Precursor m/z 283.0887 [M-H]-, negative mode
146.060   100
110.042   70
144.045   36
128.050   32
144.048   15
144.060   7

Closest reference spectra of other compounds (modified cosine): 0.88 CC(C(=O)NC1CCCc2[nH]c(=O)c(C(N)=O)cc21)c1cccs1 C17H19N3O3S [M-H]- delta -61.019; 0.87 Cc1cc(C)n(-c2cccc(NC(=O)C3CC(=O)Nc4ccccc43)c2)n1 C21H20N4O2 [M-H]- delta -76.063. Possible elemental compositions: C16H13FN2O2 (-0.5 ppm), C13H17ClF4 (+1.7 ppm), C10H19Cl2FN4 (-3.9 ppm), C9H10F2N8O (+5.0 ppm); 32 CHNOPSFCl formulas within 10 ppm. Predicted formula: C16H13FN2O2. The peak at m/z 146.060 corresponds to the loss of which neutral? C7H4FNO. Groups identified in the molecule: amide; lactam; benzene ring; aryl fluoride. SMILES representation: O=C1CC(C(=O)Nc2ccccc2F)c2ccccc2N1. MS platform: Bruker timsTOF Pro 2. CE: 40 eV. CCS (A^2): 164.6.
